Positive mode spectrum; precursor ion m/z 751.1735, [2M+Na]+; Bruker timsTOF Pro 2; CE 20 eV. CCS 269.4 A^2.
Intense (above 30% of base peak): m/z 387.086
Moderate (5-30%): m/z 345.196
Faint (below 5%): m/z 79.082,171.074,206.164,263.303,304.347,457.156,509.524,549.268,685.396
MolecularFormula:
C16H17ClN4O4
Substructures:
carboxylic acid, amide, benzene ring, aryl chloride
Q: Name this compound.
2-{1-[1-(2-chlorophenyl)-1H-1,2,3-triazol-4-yl]-N-(oxan-4-yl)formamido}acetic acid
Report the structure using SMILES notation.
O=C(O)CN(C(=O)c1cn(-c2ccccc2Cl)nn1)C1CCOCC1
